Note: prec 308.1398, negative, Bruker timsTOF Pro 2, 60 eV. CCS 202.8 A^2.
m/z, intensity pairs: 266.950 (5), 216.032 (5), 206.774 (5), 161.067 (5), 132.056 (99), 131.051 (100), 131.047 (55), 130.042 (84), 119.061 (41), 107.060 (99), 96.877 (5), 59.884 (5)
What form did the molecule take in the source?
[M-H]-
Q: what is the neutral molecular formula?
C18H19N3O2
Structure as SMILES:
C1(c2ncc(NC(=O)C3CC3c3cccc(OC)c3)cn2)CC1
